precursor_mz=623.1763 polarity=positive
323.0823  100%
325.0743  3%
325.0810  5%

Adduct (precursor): [2M+Na]+
Empirical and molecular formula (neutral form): C16H16N2O2S
Give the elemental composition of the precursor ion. C32H32N4NaO4S2+
Instrument: Bruker timsTOF Pro 2
Energy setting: 60 eV
CCS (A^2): 236.8
